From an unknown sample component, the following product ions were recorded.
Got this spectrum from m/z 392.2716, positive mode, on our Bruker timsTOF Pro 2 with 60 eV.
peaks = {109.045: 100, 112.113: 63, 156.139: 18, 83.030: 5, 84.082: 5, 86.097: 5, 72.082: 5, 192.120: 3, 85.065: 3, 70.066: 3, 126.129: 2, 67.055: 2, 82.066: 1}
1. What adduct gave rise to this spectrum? [M+H]+
2. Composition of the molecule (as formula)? C22H34FN3O2
3. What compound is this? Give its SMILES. O=C(NC1CCN(Cc2ccc(F)cc2)CC1)C(NC1CCOCC1)C(C)C
